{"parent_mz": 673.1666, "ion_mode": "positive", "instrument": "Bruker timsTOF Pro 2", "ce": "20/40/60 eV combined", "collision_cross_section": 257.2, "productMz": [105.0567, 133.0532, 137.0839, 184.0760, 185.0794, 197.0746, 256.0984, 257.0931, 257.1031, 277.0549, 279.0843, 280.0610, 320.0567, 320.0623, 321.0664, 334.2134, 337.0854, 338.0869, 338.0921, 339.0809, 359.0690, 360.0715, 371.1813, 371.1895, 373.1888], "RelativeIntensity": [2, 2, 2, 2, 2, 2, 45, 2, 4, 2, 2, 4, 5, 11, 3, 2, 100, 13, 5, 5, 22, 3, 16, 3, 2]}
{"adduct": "[2M+H]+", "formula": "C15H16N2O5S", "fragments": "337.0854 C15H17N2O5S+; 256.0984 C15H14NO3+", "smiles": "COCC(=O)Nc1ccc(Oc2ccc(S(N)(=O)=O)cc2)cc1"}
